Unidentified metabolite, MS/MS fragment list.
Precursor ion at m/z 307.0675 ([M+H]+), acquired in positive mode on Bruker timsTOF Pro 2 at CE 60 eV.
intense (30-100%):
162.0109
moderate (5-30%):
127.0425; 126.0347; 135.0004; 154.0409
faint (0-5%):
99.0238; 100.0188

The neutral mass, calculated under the [M+H]+ assumption, is 307.0675 - 1.0073 = 306.0602 Da.
formula_candidates=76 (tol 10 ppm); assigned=C15H15ClN2OS; error=+2.8 ppm; rdbe=9
Candidate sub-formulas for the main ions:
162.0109 C9H5ClN+, loss of C6H11NOS
127.0425 C9H5N+, loss of C6H11ClNOS
126.0347 C9H4N+, loss of C6H12ClNOS
Give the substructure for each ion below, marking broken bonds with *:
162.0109 *c1ccc2ccc(Cl)cc2n1
127.0425 *c1ccc2ccc(*)nc2c1
126.0347 *c1ccc2ccc(*)nc2c1
Formula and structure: C15H15ClN2OS; O=C(c1ccc2ccc(Cl)cc2n1)N1CCCSCC1
